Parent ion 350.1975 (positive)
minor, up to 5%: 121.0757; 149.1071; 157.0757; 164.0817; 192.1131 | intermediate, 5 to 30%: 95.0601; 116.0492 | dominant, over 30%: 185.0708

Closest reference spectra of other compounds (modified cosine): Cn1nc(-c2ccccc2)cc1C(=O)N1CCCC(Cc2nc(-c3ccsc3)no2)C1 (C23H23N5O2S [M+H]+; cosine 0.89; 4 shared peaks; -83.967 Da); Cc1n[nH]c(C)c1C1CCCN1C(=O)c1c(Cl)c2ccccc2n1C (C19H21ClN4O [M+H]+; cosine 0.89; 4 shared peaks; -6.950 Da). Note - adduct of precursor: [M+H]+. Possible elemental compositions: C20H23N5O (-0.1 ppm), C14H28ClF4N3 (-1.6 ppm), C17H32FNOS2 (-2.0 ppm), C17H24FN5O2 (-3.4 ppm), C17H29F2NO2S (+4.3 ppm); 15 CHNOPSFCl formulas within 5 ppm. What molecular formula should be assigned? C20H23N5O. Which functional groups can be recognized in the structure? amide; benzene ring; piperidine; pyrazole. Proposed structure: C1CN(C(=O)c2cc(-c3ccccc3)nn2C)CCC1c1ccnn1C. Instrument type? Orbitrap ID-X. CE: NCE 45%.
